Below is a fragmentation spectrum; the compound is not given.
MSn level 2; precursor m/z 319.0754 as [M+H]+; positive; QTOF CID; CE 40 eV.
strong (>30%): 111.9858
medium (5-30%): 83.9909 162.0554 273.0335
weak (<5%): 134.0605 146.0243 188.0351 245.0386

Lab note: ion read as [M+H]+, so M = 319.0754 - 1.0073 = 318.0681 Da.
80 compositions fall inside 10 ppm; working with C15H14N2O4S (+2.2 ppm; RDBE 10).
Formulas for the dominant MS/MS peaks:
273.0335 C13H9N2O3S+, loss of ethanol (C2H6O)
162.0554 C9H8NO2+, loss of C6H7NO2S
111.9858 C4H2NOS+, loss of C11H13NO3
83.9909 C3H2NS+, loss of C12H13NO4
Annotated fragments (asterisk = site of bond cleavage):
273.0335 *C(=O)c1ccc2c(c1)N(C(=O)c1cscn1)CCO2
111.9858 *C(=O)c1cscn1
83.9909 *c1cscn1
Verdict: CCOC(=O)c1ccc2c(c1)N(C(=O)c1cscn1)CCO2 (formula C15H14N2O4S).
